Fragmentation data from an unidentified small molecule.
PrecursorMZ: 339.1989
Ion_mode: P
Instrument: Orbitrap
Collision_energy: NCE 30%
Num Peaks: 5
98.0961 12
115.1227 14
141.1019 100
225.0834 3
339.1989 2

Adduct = [M+H]+
Precursor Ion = C17H25F2N4O+
Fragments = 141.1019 C7H13N2O+, 115.1227 C6H15N2+, 98.0961 C6H12N+
Formula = C17H24F2N4O
Rdbe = 7
Smiles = CN1CCCC1CNC(=O)NC1CCN(c2ccc(F)cc2F)C1
